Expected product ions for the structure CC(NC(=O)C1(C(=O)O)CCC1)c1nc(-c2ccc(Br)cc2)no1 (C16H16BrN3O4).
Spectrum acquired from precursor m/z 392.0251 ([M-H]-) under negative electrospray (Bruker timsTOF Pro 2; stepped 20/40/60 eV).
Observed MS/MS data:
strong (>30%): 348.035 [C15H15BrN3O2-]
medium (5-30%): 78.919 [Br-] 98.061 [C5H8NO-] 140.072 [C7H10NO2-] 149.072 167.082 248.967 [C10H6BrN2O-]
CCS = 193.5
